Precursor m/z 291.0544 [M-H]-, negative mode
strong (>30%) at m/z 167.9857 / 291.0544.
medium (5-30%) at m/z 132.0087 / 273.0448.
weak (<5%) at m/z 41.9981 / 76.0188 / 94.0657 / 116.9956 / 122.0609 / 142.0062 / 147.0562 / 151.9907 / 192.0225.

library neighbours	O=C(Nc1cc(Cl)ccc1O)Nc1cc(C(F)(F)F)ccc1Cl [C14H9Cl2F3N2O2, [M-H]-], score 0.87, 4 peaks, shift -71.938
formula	C14H13ClN2O3
fragments	273.0448 C14H10ClN2O2-; 167.9857 C7H3ClNO2-; 132.0087 C7H2NO2-
groups	amide; phenol; benzene ring; pyridine; aryl chloride
smiles	CCc1cc(C(=O)Nc2ccc(Cl)cc2O)cc(=O)[nH]1
instrument	Orbitrap ID-X
collision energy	merged NCE 20/45/60
